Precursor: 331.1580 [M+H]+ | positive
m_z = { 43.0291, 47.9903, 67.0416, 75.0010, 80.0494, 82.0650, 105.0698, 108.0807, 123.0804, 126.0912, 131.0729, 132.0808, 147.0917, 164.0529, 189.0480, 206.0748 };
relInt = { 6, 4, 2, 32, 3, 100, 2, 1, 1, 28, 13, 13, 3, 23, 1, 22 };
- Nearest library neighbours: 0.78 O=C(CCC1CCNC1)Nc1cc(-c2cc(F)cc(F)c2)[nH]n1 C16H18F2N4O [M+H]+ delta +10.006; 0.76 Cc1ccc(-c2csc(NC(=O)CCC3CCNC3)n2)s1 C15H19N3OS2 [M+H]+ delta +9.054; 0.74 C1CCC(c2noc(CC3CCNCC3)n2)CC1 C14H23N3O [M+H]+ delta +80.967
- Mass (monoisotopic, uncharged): 330.1514
- Candidate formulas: C15H24FN2O3P (-0.4 ppm), C12H22F4N4S (+1.8 ppm), C17H22N4OS (-2.1 ppm), C18H23N2O2P (+3.1 ppm), C13H25ClF2N2O3 (-4.4 ppm); 23 CHNOPSFCl formulas within 5 ppm
- What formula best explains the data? C17H22N4OS
- Fragmentation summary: 206.0748 C10H12N3S+, 126.0912 C7H12NO+, 82.0650 C5H8N+
- If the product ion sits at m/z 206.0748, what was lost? C7H11NO
- Calc. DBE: 9
- Can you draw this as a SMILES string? Cc1cc(C)cc(-c2nnc(NC(=O)CCC3CCNC3)s2)c1
- Instrument: Orbitrap ID-X
- Which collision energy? NCE 60
